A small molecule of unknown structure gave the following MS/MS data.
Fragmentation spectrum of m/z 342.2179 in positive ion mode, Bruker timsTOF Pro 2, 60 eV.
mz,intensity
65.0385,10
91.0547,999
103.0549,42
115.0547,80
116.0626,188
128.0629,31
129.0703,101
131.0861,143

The [M+H]+ assignment implies a neutral mass of 342.2179 - 1.0073 = 341.2106 Da.
Accurate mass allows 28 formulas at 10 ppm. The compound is C20H27N3O2 (+0.9 ppm, 9 rings plus double bonds).
Candidate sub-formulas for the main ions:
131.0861 C10H11+, loss of C10H17N3O2
129.0703 C10H9+, loss of C10H19N3O2
116.0626 C9H8+, loss of C11H20N3O2
115.0547 C9H7+, loss of C11H21N3O2
91.0547 C7H7+, loss of C13H21N3O2; benzyl/tropylium
Substructures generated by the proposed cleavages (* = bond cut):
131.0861 *C(c1ccccc1)C1CC1
129.0703 *C(c1ccccc1)C1CC1
91.0547 *C(*)c1ccccc1
Record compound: 4-cyclopropanecarbonyl-N-[cyclopropyl(phenyl)methyl]-1,4-diazepane-1-carboxamide [C20H27N3O2] O=C(NC(c1ccccc1)C1CC1)N1CCCN(C(=O)C2CC2)CC1
